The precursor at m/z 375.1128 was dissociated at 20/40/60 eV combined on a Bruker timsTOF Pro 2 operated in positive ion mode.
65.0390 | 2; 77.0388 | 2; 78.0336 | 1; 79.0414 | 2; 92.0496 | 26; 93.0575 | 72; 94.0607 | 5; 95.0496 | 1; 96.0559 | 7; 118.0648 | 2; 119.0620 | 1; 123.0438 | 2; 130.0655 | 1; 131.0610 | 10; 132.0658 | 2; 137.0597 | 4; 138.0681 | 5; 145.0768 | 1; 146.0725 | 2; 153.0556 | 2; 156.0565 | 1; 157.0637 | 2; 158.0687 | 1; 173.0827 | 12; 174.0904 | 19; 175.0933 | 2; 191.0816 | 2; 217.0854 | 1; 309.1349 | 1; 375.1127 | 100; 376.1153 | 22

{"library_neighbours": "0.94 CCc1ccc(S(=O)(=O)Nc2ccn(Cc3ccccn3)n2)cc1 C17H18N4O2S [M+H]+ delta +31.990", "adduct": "[M+H]+", "candidate_formulas": "C17H18N4O4S (+1.7 ppm), C14H16F6N2O3 (-2.6 ppm), C10H19FN4O10 (-8.0 ppm); 140 CHNOPSFCl formulas within 10 ppm", "formula": "C17H18N4O4S", "smiles": "COc1ccc(S(=O)(=O)Nc2ccn(Cc3ccccn3)n2)cc1OC", "name": "3,4-dimethoxy-N-{1-[(pyridin-2-yl)methyl]-1H-pyrazol-3-yl}benzene-1-sulfonamide"}
